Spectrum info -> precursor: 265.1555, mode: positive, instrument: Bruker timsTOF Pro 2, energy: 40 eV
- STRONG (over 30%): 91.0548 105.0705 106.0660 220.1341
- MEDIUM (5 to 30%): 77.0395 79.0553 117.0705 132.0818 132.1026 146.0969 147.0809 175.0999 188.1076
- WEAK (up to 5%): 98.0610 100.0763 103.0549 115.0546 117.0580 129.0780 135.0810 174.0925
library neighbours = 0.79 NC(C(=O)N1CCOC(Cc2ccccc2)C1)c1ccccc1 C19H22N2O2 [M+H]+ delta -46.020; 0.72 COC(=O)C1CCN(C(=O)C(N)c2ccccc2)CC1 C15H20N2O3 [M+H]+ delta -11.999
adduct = [M+H]+
formula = C14H20N2O3
fragments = 220.1341 C13H18NO2+; 188.1076 C12H14NO+; 146.0969 C10H12N+; 132.1026 C6H14NO2+; 106.0660 C7H8N+; 91.0548 C7H7+; 79.0553 C6H7+; 77.0395 C6H5+
neutral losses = CH3NO (formamide (or NH3 + CO)) to 220.1341
diagnostic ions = 91.0548 = benzyl/tropylium, 77.0395 = phenyl
rdbe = 6
groups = amide, methoxy, primary amine, benzene ring, morpholine
smiles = COCC1CN(C(=O)C(N)c2ccccc2)CCO1
